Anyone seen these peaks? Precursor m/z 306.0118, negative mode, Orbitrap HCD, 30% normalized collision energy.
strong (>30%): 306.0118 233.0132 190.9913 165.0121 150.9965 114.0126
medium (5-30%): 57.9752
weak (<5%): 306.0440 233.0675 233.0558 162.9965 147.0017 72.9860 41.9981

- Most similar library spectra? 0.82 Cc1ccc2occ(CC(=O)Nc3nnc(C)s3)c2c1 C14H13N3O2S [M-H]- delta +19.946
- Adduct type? [M-H]-
- Possible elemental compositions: C8H5ClF3N7O (-1.8 ppm), C11H4ClF2N7 (+2.0 ppm), C10H13NO6S2 (+2.1 ppm), C11H9N5O2S2 (-2.2 ppm); 37 CHNOPSFCl formulas within 5 ppm
- Provide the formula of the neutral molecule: C11H9N5O2S2
- Report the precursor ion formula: C11H8N5O2S2-
- Proposed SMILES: Cc1nnc(NC(=O)Cn2cnc3sccc3c2=O)s1
